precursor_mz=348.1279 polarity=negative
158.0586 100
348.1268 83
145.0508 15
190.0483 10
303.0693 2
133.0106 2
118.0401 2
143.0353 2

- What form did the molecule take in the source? [M-H]-
- Formula: C19H19N5S
- Annotated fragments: 158.0586 C8H6N4-; 145.0508 C7H5N4-
- Structural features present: tertiary amine, benzene ring, pyridine, thiophene, pyrimidine
- Report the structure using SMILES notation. CN(C)C(CNc1ncnc2cnccc12)c1csc2ccccc12
- Instrument: Orbitrap ID-X
- Energy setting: NCE 20/30/60 merged
